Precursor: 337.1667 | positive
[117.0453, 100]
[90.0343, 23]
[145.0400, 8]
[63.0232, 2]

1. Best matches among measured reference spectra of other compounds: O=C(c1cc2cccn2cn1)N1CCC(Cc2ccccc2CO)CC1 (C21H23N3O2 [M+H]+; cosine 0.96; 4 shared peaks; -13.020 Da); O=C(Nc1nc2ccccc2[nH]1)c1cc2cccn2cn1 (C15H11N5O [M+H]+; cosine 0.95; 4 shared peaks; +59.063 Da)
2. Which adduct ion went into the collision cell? [M+H]+
3. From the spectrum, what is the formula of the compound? C19H20N4O2
4. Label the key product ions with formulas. 145.0400 C8H5N2O+, 117.0453 C7H5N2+, 90.0343 C6H4N+
5. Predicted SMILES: CN(C)CC1CN(C(=O)c2cc3cccn3cn2)c2ccccc2O1
6. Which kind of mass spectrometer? Bruker timsTOF Pro 2
7. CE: 60 eV
8. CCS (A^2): 175.2
